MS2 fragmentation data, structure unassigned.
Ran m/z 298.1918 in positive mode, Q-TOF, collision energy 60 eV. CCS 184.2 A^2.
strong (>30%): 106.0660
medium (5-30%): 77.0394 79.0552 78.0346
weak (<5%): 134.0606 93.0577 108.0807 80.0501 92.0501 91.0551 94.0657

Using [M+H]+, the arithmetic 298.1918 - 1.0073 gives 297.1845 Da for M.
Mass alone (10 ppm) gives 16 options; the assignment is C18H23N3O, error +1.4 ppm, RDBE 9.
Fragment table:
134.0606 C8H8NO+, loss of C10H16N2
106.0660 C7H8N+, loss of C11H16N2O
78.0346 C5H4N+, loss of C13H20N2O
77.0394 C6H5+, loss of C12H19N3O; phenyl
Fragment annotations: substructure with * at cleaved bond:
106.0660 *Cc1cccnc1C
78.0346 *c1cccnc1*
Taken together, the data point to Cc1cc(NCc2cccnc2C)ccc1C(=O)NC(C)C (C18H23N3O).
